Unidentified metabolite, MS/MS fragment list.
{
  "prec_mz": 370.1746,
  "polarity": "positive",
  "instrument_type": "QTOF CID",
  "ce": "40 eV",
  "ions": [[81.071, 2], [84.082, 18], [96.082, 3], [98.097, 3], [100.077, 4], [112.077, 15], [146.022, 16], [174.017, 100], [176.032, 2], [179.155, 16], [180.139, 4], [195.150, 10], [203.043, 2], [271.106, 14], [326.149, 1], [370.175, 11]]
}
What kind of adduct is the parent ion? [M+H]+. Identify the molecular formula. C18H22F3N3O2. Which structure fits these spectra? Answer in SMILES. O=C1CCCCN1CC1CCN(C(=O)c2ccc(C(F)(F)F)nc2)CC1. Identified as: 1-({1-[6-(trifluoromethyl)pyridine-3-carbonyl]piperidin-4-yl}methyl)piperidin-2-one.
